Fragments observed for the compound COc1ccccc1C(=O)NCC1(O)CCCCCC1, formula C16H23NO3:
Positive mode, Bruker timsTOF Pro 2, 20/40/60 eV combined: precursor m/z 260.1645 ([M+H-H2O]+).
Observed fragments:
strong (>30%): 135.0449 [C8H7O2+]
medium (5-30%): 77.0388 [C6H5+] 92.0262 [C6H4O+] 260.1648 [C16H22NO2+]
weak (<5%): 67.0545 [C5H7+] 79.0545 [C6H7+] 109.1019 [C8H13+] 152.0713 [C8H10NO2+]
Collision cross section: 161.7
